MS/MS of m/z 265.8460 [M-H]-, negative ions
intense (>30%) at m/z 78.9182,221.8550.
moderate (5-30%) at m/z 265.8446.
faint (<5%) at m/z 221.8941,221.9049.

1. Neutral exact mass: 266.8531
2. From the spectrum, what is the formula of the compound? C5H3Br2NO2
3. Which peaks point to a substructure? 78.9182 = bromide
4. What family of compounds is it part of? Organoheterocyclic compounds > Pyrroles
5. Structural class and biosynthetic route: Alkaloids > Proline alkaloids
6. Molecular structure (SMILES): O=C(O)c1cc(Br)c(Br)[nH]1
7. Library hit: 4,5-dibromo-1H-pyrrole-2-carboxylic acid
8. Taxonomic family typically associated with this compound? Agelasidae
9. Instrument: Orbitrap ID-X
10. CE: 30% (normalized)
